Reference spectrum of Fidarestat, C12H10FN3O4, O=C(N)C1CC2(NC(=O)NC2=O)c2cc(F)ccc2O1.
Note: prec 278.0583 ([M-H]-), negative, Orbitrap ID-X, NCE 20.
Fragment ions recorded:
**30-100%** 278.0572
**5-30%** 235.0516 192.0460 41.9981
